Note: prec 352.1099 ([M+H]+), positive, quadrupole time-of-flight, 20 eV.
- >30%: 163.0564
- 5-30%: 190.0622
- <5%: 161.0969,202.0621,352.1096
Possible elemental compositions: C12H14FN9OS (+0.1 ppm), C19H14FN3O3 (+2.0 ppm), C9H15F2N9O2S (-3.2 ppm), C11H18FN5O5S (+3.9 ppm), C12H19F2N5OS2 (+7.7 ppm); 98 CHNOPSFCl formulas within 10 ppm
What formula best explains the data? C19H14FN3O3
Rings/DBs: 14
Give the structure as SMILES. c1cc(F)cc2c(C)c(CNC(=O)c3nc4ccccc4c(=O)[nH]3)oc12
